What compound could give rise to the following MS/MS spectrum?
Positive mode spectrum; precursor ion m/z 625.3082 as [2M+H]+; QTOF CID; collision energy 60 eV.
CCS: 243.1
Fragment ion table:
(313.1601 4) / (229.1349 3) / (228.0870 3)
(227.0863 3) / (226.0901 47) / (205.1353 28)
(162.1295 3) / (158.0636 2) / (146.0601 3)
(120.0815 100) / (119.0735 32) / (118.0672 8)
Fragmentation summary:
226.0901 C11H16NO2S+, 146.0601 C9H8NO+, 120.0815 C8H10N+, 119.0735 C8H9N+
Assignment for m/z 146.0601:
C9H8NO+
Formula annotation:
C15H24N2O3S
Propose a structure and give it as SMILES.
CCCNC(=O)CNc1cccc(CS(=O)(=O)C(C)C)c1
Putative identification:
2-({3-[(propane-2-sulfonyl)methyl]phenyl}amino)-N-propylacetamide
